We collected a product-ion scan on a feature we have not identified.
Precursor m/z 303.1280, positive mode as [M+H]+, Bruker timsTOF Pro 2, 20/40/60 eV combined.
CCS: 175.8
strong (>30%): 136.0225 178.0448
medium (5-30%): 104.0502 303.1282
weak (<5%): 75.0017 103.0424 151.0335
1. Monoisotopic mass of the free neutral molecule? 302.1201
2. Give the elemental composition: C15H18N4OS
3. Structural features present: urea; benzene ring
4. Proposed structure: CC1CCCC1NC(=O)Nc1nc(-c2ccccc2)ns1
